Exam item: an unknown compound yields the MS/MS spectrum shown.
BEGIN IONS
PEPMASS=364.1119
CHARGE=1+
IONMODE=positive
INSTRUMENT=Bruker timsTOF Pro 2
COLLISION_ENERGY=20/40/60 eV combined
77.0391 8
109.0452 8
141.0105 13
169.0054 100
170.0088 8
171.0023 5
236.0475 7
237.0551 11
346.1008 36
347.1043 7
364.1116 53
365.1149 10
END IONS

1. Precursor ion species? [M+H]+
2. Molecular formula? C19H19ClFNO3
3. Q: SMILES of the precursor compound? c1(CN2CCC(O)(Cc3ccc(F)cc3)C2)cc(C(=O)O)ccc1Cl
